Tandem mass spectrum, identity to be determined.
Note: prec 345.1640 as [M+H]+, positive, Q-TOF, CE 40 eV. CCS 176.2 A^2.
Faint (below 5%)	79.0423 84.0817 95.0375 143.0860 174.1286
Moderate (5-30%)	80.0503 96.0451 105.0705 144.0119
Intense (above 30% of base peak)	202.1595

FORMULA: C19H24N2O2S
SMILES: O=S(=O)(c1cccnc1)N1CCC(CCc2ccc(C)cc2)CC1
